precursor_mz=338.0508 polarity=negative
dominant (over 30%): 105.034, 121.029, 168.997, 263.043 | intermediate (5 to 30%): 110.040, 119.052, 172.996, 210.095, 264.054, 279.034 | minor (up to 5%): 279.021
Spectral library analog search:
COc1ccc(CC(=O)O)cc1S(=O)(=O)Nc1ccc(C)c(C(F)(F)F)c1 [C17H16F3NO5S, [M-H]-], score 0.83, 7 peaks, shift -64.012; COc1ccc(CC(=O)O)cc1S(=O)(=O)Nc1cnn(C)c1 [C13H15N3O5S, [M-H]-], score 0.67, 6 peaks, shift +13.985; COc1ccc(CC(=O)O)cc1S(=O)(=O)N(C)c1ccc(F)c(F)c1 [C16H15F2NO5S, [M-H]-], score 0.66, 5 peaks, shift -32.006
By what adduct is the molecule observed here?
[M-H]-
Anyone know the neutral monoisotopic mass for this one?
339.0577
Possible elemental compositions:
C15H14FNO5S (+1.2 ppm), C18H11ClFN3O (+1.8 ppm), C18H14ClN3S (-4.8 ppm), C15H11F2NO6 (+7.8 ppm); 96 CHNOPSFCl formulas within 10 ppm
Top-ranked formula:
C15H14FNO5S
Which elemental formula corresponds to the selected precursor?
C15H13FNO5S-
Predicted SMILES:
C(=O)(O)Cc1ccc(OC)c(S(=O)(=O)Nc2cccc(F)c2)c1
MS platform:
Bruker timsTOF Pro 2
CE:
40 eV
Collision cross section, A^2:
176.1
